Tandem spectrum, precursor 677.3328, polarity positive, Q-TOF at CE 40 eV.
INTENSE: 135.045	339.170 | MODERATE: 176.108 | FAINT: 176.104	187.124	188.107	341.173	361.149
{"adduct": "[2M+H]+", "formula": "C20H22N2O3", "groups": "amide; lactam; phenol; benzene ring", "name": "3-hydroxy-2-methyl-N-[(1-methyl-5-oxo-2-phenylpyrrolidin-3-yl)methyl]benzamide", "smiles": "Cc1c(O)cccc1C(=O)NCC1CC(=O)N(C)C1c1ccccc1"}
